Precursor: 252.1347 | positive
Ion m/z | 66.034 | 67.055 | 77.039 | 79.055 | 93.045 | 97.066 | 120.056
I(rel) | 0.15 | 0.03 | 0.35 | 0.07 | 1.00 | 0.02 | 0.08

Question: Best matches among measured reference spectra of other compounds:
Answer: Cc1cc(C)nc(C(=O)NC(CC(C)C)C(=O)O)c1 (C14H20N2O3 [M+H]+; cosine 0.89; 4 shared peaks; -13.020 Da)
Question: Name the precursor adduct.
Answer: [M+H]+
Question: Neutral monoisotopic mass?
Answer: 251.1270
Question: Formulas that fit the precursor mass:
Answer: C12H17N3O3 (+1.7 ppm), C10H19F2N3S (+2.6 ppm), C9H18FN3O4 (-2.8 ppm), C10H22NO4P (-4.9 ppm), C12H17F4N (-9.1 ppm); 9 CHNOPSFCl formulas within 10 ppm
Question: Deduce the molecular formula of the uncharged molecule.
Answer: C12H17N3O3
Question: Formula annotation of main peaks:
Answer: 93.045 C5H5N2+; 77.039 C6H5+; 66.034 C4H4N+
Question: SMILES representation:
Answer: Cc1nccnc1C(=O)NC1(CCO)CCOC1
Question: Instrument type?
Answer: Bruker timsTOF Pro 2
Question: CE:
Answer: 60 eV
Question: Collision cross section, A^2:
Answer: 154.1
